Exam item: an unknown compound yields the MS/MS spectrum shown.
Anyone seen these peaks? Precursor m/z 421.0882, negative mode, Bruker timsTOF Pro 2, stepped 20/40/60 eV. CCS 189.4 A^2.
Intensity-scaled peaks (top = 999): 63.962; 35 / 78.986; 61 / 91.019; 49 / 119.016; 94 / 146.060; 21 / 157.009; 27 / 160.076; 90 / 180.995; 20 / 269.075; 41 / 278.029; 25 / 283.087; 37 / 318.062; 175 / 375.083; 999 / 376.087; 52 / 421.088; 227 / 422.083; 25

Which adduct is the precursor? [M+HCOO]-. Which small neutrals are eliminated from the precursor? CH2O2 (formic acid from the adduct) to 375.083. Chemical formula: C15H18F2N2O5S. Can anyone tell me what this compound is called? 2-{4-[(2,2-difluoro-1,3-dioxaindan-4-yl)methyl]-1,1-dioxo-1lambda6-thiomorpholin-3-yl}-N-methylacetamide. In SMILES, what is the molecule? CNC(=O)CC1CS(=O)(=O)CCN1Cc1cccc2c1OC(F)(F)O2.
